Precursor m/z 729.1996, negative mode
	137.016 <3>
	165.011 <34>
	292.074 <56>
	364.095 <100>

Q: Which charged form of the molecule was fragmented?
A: [2M-H]-
Q: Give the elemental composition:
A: C18H20ClNO5
Q: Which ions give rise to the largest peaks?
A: 364.095 C18H19ClNO5-; 292.074 C15H15ClNO3-; 165.011 C9H6ClO-
Q: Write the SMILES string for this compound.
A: Clc1ccc2oc(C(=O)N(CCC(=O)O)C3CCOCC3)c(C)c2c1
Q: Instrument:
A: Bruker timsTOF Pro 2
Q: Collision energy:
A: 20/40/60 eV combined
Q: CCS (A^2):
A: 262.2
